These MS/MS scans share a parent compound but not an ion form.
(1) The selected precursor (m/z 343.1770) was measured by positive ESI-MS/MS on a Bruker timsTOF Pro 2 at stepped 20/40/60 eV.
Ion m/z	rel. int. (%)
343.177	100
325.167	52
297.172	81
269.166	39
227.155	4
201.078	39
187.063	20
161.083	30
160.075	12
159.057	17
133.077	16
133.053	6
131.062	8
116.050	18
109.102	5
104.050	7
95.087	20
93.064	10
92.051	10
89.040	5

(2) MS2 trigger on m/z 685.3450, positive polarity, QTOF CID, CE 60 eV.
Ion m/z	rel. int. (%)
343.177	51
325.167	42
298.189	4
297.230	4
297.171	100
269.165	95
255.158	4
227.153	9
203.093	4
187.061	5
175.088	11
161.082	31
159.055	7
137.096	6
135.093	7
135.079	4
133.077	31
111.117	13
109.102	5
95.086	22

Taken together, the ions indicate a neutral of 342.1697 from 343.1770 as [M+H]+; 342.1689 from 685.3450 as [2M+H]+.
{"formula": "C18H22N4O3", "fragments": "from the [M+H]+ precursor, 325.167 C18H21N4O2+, 297.172 C17H21N4O+, 201.078 C10H9N4O+, 161.083 C8H9N4+, 95.087 C7H11+", "smiles": "O=C(CC1(C(=O)O)CCCCCC1)Nc1cccc(-n2ccnn2)c1"}
